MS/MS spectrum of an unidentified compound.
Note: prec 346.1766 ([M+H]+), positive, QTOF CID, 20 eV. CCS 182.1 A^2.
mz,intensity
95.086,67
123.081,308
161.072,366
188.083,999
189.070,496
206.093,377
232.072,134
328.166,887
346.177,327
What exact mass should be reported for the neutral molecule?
345.1689
Which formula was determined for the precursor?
C18H24N3O4+
Identify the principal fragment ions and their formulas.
328.166 C18H22N3O3+; 206.093 C10H12N3O2+; 188.083 C10H10N3O+; 161.072 C9H9N2O+; 123.081 C8H11O+; 95.086 C7H11+
Deduce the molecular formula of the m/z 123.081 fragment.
C8H11O+
Characteristic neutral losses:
H2O (water) to 328.166
Provide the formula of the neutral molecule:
C18H23N3O4
How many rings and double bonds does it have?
9
Substructures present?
carboxylic acid, amide, benzene ring, imidazole
Tentative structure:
Cn1c(=O)n(CC(=O)NC2(C)CCCCC2C(=O)O)c2ccccc21
